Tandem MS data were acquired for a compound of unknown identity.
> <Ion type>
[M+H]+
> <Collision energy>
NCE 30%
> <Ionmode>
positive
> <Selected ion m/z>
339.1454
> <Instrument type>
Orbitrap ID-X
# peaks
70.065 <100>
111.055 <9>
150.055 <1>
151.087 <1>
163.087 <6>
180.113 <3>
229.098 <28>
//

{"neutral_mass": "338.1379", "precursor_ion": "C18H19N4O3+", "fragments": "229.098 C13H13N2O2+; 163.087 C9H11N2O+; 111.055 C5H7N2O+; 70.065 C4H8N+", "diagnostic_ions": "70.065 = pyrrolinium (proline/pyrrolidine immonium)", "formula": "C18H18N4O3", "rdbe": "12", "groups": "amide, benzene ring, pyrrolidine", "smiles": "Cc1ccc(OC2CCN(C(=O)Cc3noc4ccccc34)C2)nn1"}
